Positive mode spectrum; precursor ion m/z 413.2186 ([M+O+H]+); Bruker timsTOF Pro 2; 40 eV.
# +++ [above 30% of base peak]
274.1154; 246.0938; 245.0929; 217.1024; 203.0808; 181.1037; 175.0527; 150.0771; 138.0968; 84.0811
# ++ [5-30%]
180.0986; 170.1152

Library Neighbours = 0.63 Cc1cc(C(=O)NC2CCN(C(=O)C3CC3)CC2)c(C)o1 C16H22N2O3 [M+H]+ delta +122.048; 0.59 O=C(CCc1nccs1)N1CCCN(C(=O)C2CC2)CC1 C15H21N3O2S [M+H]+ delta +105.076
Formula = C22H28N4O3
Fragments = 245.0929 C13H13N2O3+; 203.0808 C11H11N2O2+; 84.0811 C5H10N+
Diagnostic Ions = 84.0811 = tetrahydropyridinium (piperidine type)
Smiles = COc1ccc(-c2noc(CCCC(=O)N3CCC(N4CC=CC4)CC3)n2)cc1
Name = 1-[4-(2,5-dihydro-1H-pyrrol-1-yl)piperidin-1-yl]-4-[3-(4-methoxyphenyl)-1,2,4-oxadiazol-5-yl]butan-1-one
